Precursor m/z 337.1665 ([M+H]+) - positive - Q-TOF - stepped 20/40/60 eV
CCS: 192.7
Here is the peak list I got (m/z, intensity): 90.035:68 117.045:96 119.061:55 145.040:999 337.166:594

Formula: C19H20N4O2
Smiles: CC(C)CC(=O)Nc1ccc(NC(=O)c2cnn3ccccc23)cc1
